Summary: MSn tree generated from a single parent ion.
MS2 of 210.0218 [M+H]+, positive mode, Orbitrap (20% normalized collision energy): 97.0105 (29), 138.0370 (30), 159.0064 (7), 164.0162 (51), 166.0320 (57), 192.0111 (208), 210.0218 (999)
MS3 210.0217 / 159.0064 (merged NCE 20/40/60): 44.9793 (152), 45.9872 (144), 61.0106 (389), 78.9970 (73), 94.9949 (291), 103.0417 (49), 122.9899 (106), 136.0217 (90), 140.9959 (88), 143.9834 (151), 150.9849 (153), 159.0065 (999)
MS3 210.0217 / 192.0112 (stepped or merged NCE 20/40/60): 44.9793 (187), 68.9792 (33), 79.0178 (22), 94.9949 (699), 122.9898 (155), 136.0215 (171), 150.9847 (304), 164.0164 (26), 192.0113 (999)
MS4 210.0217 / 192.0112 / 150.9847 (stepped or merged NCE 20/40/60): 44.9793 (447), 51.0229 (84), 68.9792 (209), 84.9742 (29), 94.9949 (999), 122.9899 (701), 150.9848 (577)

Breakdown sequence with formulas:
C9H8NO3S+, minus H2O gives C9H6NO2S+, minus C2H3N gives C7H3O2S+
- What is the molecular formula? C9H7NO3S
- Output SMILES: Cc1nc(-c2cc(C(=O)O)co2)cs1
- Title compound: 5-(2-methyl-1,3-thiazol-4-yl)furan-3-carboxylic acid
